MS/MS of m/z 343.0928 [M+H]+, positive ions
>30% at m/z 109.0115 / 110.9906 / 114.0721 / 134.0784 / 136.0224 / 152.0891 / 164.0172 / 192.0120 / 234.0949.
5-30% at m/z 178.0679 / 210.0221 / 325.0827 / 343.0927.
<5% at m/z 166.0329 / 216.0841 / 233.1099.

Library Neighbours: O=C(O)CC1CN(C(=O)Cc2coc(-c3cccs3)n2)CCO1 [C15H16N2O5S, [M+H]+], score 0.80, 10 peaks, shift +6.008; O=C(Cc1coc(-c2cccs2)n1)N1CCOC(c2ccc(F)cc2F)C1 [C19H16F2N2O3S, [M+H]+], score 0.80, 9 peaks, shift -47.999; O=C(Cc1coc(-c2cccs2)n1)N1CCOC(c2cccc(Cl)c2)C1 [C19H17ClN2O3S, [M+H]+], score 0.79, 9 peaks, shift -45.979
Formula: C15H16F2N2O3S
Fragments: 325.0827 C15H15F2N2O2S+; 178.0679 C7H10F2NO2+; 152.0891 C6H12F2NO+; 134.0784 C6H10F2N+; 114.0721 C6H9FN+
Smiles: c1ccc(-c2nc(CC(=O)N3CCC(O)(C(F)F)CC3)co2)s1
Instrument: Bruker timsTOF Pro 2
Collision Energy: 40 eV
Ccs: 177.5
